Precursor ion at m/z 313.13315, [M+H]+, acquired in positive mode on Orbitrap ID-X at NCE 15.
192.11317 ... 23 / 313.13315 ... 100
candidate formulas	C13H20N4O3S (+0.8 ppm), C11H22FN2O5P (+2.7 ppm), C16H16F4N2 (+2.9 ppm), C11H25N2O4PS (-4.5 ppm); 20 CHNOPSFCl formulas within 5 ppm
formula	C13H20N4O3S
name	N-[1-(3-methoxypyrazin-2-yl)piperidin-3-yl]cyclopropanesulfonamide
smiles	COc1nccnc1N1CCCC(NS(=O)(=O)C2CC2)C1
